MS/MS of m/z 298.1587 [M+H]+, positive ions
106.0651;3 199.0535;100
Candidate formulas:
C12H17F2N7 (+0.2 ppm), C14H23N3O2S (+1.1 ppm), C13H25ClFNO3 (+2.4 ppm); 12 CHNOPSFCl formulas within 5 ppm
Molecular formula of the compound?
C14H23N3O2S
Compound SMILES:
CC1CCN(S(=O)(=O)N(C)C(C)c2ccccn2)CC1
Instrument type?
Orbitrap ID-X
Energy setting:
20% (normalized)
